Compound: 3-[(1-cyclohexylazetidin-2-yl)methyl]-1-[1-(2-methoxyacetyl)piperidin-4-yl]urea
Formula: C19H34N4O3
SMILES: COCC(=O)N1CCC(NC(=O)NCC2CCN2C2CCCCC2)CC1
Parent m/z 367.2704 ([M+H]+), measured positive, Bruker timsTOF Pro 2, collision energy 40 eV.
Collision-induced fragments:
MZ | 256.1657 | 199.1083 | 195.1493 | 173.1288 | 156.1023 | 152.1436 | 139.0873 | 128.1075 | 112.1125 | 83.0854 | 70.0648
abundance | 23 | 102 | 63 | 94 | 68 | 62 | 33 | 26 | 999 | 211 | 48
